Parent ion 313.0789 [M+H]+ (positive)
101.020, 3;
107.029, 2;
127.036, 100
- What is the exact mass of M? 312.0710
- Candidate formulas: C11H16Cl2F2N4 (-1.2 ppm), C14H11F3N2O3 (-1.8 ppm), C17H10F2N2O2 (+1.9 ppm); 71 CHNOPSFCl formulas within 10 ppm
- Give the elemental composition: C17H10F2N2O2
- Deduced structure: O=c1c2oc3ccccc3c2ncn1Cc1ccc(F)c(F)c1
- Instrument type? Bruker timsTOF Pro 2
- CE: 40 eV
- CCS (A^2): 170.0
